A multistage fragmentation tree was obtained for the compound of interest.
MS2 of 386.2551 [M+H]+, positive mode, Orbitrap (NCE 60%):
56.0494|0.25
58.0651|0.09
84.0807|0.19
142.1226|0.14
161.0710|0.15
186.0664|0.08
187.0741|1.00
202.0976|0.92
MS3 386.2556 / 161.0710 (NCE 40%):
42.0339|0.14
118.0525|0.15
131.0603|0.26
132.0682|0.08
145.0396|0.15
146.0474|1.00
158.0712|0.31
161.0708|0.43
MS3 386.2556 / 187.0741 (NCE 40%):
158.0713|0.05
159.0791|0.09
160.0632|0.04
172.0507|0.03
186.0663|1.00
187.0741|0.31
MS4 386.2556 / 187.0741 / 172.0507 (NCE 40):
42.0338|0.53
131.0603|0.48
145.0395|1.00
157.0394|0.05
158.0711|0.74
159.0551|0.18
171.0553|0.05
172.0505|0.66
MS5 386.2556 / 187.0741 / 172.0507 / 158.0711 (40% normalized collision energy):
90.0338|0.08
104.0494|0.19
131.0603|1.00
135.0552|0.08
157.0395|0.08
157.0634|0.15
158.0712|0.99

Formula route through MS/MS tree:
C21H32N5O2+, minus C12H23N3O gives C9H9N2O+
C21H32N5O2+, minus C11H23N2O gives C10H9N3O+, minus CH3 gives C9H6N3O+
Q: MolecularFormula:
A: C21H31N5O2
Q: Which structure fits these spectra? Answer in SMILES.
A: COc1cccc2ncnc(N3CCN(CC4CN(C(C)C)CCO4)CC3)c12
